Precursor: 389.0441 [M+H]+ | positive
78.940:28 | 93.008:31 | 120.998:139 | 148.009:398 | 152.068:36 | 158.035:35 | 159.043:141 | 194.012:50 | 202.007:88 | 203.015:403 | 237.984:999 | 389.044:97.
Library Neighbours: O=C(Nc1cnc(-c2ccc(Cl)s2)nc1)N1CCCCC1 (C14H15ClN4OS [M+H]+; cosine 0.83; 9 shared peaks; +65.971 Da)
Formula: C15H12ClF3N4OS
Rdbe: 10
Smiles: O=C(Nc1cnc(-c2ccc(Cl)s2)nc1)N1CC2CC2(C(F)(F)F)C1
Instrument: Orbitrap ID-X, MSn scans merged into one pseudo-MS2
Collision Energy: merged NCE 20/30/40/60
